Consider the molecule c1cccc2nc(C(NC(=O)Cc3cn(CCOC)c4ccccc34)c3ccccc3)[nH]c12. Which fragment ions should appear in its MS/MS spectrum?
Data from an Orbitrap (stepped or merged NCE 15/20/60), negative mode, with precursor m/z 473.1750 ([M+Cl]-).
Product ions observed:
[117.0451, 10] = C7H5N2-
[206.0838, 12]
[222.1025, 100]
[437.1983, 41] = C27H25N4O2-
